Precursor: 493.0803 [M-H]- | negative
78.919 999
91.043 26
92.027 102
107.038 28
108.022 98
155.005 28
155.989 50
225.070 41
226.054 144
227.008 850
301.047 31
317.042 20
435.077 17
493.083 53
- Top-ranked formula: C22H27BrN2O4S
- Fragment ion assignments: 227.008 C10H12BrO-; 225.070 C10H13N2O2S-; 78.919 Br-
- RDBE: 10
- Identify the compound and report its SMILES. Cc1cc(OCC(=O)Nc2ccc(S(=O)(=O)N3CCCC3)cc2)c(C(C)C)cc1Br
- Name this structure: 2-(4-bromo-2-isopropyl-5-methylphenoxy)-N-[4-(1-pyrrolidinylsulfonyl)phenyl]acetamide
- Instrument: Orbitrap ID-X, MSn scans merged into one pseudo-MS2
- CE: NCE 20/40/45/60 merged
